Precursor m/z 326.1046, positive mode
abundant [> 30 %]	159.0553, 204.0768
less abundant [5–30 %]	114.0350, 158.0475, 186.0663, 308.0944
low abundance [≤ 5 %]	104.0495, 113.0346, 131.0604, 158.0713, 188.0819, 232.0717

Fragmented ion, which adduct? [M+H]+
Formulas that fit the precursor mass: C16H12FN5O2 (-0.6 ppm), C10H20ClN5O3S (-0.7 ppm), C19H11N5O (+3.0 ppm), C9H18F3NO8 (-3.5 ppm); 30 CHNOPSFCl formulas within 5 ppm
Deduce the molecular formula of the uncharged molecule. C16H12FN5O2
Unsaturation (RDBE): 13
Functional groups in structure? amide; pyridine; pyrimidine; aryl fluoride
Structure, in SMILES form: Cc1cc(Oc2cncnc2)cc(C(=O)Nc2ccc(F)cn2)n1
Compound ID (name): Auglurant
Instrument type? Orbitrap ID-X
Collision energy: NCE 45%
